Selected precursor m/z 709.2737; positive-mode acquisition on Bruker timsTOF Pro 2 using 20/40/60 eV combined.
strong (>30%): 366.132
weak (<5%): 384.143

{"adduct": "[2M+Na]+", "formula": "C19H21NO5", "precursor_ion": "C38H42N2NaO10+", "fragments": "366.132 C19H21NNaO5+"}
